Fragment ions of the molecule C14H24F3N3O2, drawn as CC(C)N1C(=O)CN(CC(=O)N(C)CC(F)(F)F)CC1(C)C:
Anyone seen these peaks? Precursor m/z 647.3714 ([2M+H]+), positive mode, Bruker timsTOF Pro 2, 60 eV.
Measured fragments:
high (over 30%) | 183.1496; 237.1217
mid (5 to 30%) | 96.0813; 126.0525; 197.0868; 211.1487; 282.1435
low (up to 5%) | 114.1301; 184.1480
Ion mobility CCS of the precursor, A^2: 242.1
